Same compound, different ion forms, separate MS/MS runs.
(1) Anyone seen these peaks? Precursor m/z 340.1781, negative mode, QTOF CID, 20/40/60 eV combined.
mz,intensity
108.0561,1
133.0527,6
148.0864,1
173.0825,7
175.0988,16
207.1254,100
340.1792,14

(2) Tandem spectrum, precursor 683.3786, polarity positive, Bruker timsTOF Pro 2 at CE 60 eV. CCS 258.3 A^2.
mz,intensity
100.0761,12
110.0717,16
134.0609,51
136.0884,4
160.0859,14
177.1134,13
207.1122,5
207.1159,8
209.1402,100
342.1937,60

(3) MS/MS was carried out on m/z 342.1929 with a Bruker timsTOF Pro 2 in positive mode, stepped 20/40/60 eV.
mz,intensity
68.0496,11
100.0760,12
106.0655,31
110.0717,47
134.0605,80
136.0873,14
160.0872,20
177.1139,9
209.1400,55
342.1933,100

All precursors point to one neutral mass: 341.1854 from 340.1781 as [M-H]-; 341.1857 from 683.3786 as [2M+H]+; 341.1856 from 342.1929 as [M+H]+.
{"formula": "C18H23N5O2", "fragments": "from the [M-H]- precursor, 207.1254 C10H15N4O-; 175.0988 C9H11N4-; 173.0825 C9H9N4-; 133.0527 C6H5N4-", "smiles": "O=C(Cc1ccc(C)nc1)N1CC(OC)CC1c1nc(C2CC2)n[nH]1"}
